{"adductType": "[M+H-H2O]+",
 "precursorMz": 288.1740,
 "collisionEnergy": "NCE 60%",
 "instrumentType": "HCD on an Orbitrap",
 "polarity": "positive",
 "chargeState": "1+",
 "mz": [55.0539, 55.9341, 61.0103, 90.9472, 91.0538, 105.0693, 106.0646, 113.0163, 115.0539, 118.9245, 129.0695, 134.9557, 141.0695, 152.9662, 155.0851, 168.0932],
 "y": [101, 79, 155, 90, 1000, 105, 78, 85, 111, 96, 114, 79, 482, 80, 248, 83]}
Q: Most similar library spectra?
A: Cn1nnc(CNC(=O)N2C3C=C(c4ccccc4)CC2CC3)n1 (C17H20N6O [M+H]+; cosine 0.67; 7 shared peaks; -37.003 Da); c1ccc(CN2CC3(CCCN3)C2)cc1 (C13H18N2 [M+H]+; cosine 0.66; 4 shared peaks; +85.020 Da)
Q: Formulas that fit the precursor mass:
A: C13H24F5NO (-1.7 ppm), C21H23NO (-2.2 ppm), C14H20FN7 (+2.8 ppm), C8H22F3N7O2 (-4.7 ppm); 9 CHNOPSFCl formulas within 5 ppm
Q: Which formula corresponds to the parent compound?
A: C21H23NO
Q: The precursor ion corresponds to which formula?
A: C21H22N+
Q: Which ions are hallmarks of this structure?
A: 91.0538 = benzyl/tropylium
Q: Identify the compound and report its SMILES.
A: CC12CCCC(=O)C1C(c1ccccc1)NC2c1ccccc1
